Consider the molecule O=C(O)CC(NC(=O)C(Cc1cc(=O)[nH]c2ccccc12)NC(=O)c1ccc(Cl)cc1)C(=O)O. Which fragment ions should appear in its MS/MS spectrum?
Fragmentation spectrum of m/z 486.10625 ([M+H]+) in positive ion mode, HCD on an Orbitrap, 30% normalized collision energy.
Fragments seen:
138.99452 ... 100 C7H4ClO+
170.06007 ... 37 C11H8NO+
198.05487 ... 50 C12H8NO2+
309.07883 ... 8 C18H14ClN2O+
313.08173 ... 10 C16H13N2O5+
325.07361 ... 59 C18H14ClN2O2+
331.09229 ... 40 C16H15N2O6+
353.06842 ... 60 C19H14ClN2O3+
